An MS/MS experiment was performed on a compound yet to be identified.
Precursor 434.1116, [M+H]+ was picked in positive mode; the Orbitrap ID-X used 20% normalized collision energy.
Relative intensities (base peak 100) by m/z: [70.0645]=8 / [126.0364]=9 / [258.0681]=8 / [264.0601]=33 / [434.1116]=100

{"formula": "C16H21F2N5O3S2", "smiles": "Cc1nc(CCNC(=O)C2CCCN2S(=O)(=O)c2cnn(C(F)F)c2C)cs1", "name": "1-{[1-(DIFLUOROMETHYL)-5-METHYL-1H-PYRAZOL-4-YL]SULFONYL}-N-[2-(2-METHYL-1,3-THIAZOL-4-YL)ETHYL]PROLINAMIDE"}
